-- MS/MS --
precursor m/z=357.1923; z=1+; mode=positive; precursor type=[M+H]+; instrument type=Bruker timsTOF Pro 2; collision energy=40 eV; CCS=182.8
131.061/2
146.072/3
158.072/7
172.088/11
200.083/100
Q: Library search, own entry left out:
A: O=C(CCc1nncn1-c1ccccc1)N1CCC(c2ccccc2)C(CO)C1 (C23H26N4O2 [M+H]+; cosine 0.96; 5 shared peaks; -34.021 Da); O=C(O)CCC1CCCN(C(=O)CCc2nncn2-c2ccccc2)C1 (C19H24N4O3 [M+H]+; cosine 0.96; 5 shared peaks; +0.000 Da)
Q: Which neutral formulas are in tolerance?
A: C19H24N4O3 (+0.5 ppm), C19H32O2S2 (+1.8 ppm), C14H25ClN8O (+2.9 ppm), C17H23F3N4O (+7.4 ppm); 51 CHNOPSFCl formulas within 10 ppm
Q: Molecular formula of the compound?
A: C19H24N4O3
Q: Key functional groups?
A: carboxylic acid, amide, benzene ring, piperidine
Q: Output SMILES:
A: O=C(O)CCC1CCCCN1C(=O)CCc1nncn1-c1ccccc1
